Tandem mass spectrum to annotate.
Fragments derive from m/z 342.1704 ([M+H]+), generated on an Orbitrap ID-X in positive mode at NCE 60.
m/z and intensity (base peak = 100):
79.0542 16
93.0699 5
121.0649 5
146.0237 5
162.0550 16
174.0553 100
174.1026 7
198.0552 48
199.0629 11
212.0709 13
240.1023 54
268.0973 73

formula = C20H23NO4
smiles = c1cccc(C(=O)OCC(C)C)c1N1C(=O)C2C3CCC(C3)C2C1=O
name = isobutyl 2-(1,3-dioxooctahydro-2H-4,7-methanoisoindol-2-yl)benzoate
